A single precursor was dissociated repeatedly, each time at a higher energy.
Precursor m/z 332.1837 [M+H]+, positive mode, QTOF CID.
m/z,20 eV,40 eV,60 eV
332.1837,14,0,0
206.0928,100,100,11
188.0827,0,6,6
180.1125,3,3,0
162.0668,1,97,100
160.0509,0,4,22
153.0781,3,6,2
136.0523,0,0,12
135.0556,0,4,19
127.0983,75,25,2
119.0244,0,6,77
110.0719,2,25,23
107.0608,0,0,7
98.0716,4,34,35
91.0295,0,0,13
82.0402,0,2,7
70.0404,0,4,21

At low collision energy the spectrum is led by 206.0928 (C10H12N3O2+); at high energy, 162.0668 (C8H8N3O+) takes over.
Question: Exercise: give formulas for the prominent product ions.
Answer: 206.0928 C10H12N3O2+; 162.0668 C8H8N3O+; 160.0509 C8H6N3O+; 136.0523 C6H6N3O+; 135.0556 C7H7N2O+; 127.0983 C5H11N4+; 119.0244 C6H3N2O+; 110.0719 C5H8N3+
Question: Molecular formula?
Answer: C15H21N7O2
Question: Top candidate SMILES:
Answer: CCn1cnnc1CNC(=O)Nc1ccc(N2CCOCC2)nc1
